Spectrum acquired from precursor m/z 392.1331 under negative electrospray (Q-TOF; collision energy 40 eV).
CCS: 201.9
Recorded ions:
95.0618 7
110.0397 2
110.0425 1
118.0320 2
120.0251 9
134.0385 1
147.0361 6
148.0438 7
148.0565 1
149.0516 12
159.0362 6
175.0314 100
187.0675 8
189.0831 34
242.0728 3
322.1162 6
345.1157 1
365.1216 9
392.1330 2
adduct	[M-H]-
formula	C21H17F2N5O
groups	amide, benzene ring, pyrazole, aryl fluoride
smiles	c1(C)c(C(=O)Nc2cnn(-c3ccccc3F)c2)c(C)nn1-c1ccc(F)cc1
